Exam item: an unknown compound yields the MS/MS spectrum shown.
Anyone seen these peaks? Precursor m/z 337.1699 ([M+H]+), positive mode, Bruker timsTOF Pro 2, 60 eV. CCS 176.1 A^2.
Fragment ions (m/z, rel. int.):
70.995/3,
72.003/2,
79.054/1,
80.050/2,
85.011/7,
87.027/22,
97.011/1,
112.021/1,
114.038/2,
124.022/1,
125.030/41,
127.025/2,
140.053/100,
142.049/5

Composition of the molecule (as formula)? C16H24N4O2S
Candidate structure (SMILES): CCc1cnc(C(C)NC(=O)NCC2CC(=O)N(C3CC3)C2)s1
Substance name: 1-[(1-cyclopropyl-5-oxopyrrolidin-3-yl)methyl]-3-[1-(5-ethyl-1,3-thiazol-2-yl)ethyl]urea
